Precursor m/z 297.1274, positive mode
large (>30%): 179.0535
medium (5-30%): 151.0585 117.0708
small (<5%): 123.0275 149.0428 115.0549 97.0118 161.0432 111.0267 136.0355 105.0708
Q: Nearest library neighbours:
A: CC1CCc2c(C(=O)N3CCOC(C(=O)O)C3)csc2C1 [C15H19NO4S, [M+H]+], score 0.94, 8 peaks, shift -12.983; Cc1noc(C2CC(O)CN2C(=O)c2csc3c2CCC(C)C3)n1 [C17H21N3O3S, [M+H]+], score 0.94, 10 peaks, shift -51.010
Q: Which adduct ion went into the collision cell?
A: [M+H]+
Q: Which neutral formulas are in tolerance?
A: C14H20N2O3S (+2.2 ppm), C9H15F3N6O2 (-2.5 ppm), C13H22ClFO4 (+3.6 ppm), C6H16F4N6O3 (-6.3 ppm), C15H21O4P (+8.0 ppm); 32 CHNOPSFCl formulas within 10 ppm
Q: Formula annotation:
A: C14H20N2O3S
Q: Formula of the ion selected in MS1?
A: C14H21N2O3S+
Q: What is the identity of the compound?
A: 2-hydroxy-N-methyl-3-[(6-methyl-4,5,6,7-tetrahydro-1-benzothiophen-3-yl)formamido]propanamide
Q: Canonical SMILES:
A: CNC(=O)C(O)CNC(=O)c1csc2c1CCC(C)C2
Q: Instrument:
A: Bruker timsTOF Pro 2
Q: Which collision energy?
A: 40 eV
Q: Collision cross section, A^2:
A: 171.9
